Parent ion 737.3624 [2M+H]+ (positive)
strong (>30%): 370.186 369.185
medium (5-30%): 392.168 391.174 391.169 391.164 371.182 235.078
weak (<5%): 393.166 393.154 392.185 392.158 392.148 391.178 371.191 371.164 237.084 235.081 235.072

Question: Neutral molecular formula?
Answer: C18H28N2O4S
Question: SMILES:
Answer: Cc1cc(C)c(C)c(S(=O)(=O)NCC(=O)N2CC(C)OC(C)C2)c1C
Question: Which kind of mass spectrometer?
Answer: Bruker timsTOF Pro 2
Question: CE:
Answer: 20 eV
